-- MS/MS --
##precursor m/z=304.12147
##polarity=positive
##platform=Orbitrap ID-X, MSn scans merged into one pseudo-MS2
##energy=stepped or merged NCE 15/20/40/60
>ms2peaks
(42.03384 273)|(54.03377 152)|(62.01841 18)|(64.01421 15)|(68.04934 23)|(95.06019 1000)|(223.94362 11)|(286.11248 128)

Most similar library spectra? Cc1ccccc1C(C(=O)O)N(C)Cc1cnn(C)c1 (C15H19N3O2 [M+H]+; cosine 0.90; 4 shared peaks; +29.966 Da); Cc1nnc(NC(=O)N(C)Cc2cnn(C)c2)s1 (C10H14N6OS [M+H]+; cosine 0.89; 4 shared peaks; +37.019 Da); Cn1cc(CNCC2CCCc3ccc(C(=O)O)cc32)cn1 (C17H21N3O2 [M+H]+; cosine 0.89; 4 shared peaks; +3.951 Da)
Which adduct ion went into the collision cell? [M+H]+
What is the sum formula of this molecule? C14H17N5OS
Q: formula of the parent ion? C14H18N5OS+
In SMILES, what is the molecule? Cn1cc(Cn2cc(CC(C)(O)c3cccs3)nn2)cn1
